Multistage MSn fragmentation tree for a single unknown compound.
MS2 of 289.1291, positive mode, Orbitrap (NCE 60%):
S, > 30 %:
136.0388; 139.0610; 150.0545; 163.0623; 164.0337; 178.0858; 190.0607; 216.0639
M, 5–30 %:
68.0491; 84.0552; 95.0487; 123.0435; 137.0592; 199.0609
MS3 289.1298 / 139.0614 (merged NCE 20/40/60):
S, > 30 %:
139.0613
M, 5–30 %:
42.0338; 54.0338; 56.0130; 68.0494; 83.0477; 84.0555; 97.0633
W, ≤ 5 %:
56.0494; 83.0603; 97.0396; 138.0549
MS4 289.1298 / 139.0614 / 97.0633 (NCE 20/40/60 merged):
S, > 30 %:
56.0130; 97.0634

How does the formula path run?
C14H17N4O3+, minus C9H10O2 gives C5H7N4O+, minus CNO gives C4H7N3+
1. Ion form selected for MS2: [M+H]+
2. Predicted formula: C14H16N4O3
3. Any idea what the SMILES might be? COc1ccc2c(c1)N(C(=O)c1cnnn1C)CC(C)O2
